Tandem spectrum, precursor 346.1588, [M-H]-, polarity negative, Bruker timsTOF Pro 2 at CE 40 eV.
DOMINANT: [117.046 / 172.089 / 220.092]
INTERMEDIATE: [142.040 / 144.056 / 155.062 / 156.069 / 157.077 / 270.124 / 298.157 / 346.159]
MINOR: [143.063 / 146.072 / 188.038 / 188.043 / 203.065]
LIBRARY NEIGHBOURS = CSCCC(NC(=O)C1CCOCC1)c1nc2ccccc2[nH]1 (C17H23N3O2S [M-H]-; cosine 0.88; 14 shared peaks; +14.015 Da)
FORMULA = C18H25N3O2S
GROUPS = amide; thioether; benzene ring; imidazole
SMILES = CSCCC(NC(=O)CCC1CCCO1)c1nc2ccccc2[nH]1
